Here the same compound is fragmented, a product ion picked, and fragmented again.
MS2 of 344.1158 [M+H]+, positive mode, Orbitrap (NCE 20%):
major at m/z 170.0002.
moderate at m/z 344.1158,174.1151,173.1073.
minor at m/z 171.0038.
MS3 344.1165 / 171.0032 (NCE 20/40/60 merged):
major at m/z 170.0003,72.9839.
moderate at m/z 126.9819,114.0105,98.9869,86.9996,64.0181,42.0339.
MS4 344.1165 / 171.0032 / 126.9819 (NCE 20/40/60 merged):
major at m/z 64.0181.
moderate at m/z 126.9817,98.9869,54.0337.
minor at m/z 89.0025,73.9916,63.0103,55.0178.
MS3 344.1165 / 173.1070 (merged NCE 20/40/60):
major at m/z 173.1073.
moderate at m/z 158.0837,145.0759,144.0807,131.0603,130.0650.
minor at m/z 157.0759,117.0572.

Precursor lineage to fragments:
C18H19ClN3O2+, minus C7H6ClNO2 gives C11H13N2+
1. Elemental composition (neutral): C18H18ClN3O2
2. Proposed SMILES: COc1ncc(C(=O)N2CCN(C3CC3)c3ccccc32)cc1Cl
